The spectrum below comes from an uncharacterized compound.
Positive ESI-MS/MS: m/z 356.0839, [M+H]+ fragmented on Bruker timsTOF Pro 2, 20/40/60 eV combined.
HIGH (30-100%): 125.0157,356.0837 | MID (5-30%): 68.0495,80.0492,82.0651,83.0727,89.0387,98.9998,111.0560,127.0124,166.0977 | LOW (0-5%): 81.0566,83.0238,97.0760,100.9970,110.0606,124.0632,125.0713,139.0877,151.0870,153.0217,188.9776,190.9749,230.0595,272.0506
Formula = C15H18ClN3O3S
Smiles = Cc1noc(C2CCCN(S(=O)(=O)c3cccc(Cl)c3C)C2)n1
